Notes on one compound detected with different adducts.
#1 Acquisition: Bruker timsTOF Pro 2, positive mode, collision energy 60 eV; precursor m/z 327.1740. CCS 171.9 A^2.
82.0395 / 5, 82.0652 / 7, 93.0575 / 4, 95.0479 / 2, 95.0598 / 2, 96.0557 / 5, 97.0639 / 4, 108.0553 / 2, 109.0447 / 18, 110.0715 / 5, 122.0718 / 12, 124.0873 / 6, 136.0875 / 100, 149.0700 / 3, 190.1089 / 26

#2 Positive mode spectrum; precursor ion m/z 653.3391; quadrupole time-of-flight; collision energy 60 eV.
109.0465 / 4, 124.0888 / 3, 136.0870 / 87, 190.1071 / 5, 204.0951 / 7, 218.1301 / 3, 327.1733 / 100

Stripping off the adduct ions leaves 326.1667 from 327.1740 as [M+H]+; 326.1659 from 653.3391 as [2M+H]+.
What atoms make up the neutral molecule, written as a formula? C17H19FN6. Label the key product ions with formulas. from the [M+H]+ precursor, 190.1089 C9H12N5+; 136.0875 C7H10N3+; 124.0873 C6H10N3+; 122.0718 C6H8N3+; 109.0447 C7H6F+. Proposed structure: C1CCCc2nnc(Cn3cc(NCc4cccc(F)c4)cn3)n21.
